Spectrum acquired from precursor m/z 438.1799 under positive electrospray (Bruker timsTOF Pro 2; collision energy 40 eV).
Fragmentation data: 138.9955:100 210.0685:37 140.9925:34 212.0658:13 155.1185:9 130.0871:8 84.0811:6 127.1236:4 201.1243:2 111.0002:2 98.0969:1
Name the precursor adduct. [M+H]+. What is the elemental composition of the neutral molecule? C21H28ClN3O5. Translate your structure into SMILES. CC(C)C(NC(=O)c1ccccc1Cl)C(=O)NC1CCN(C(C(=O)O)C(C)C)C1=O.
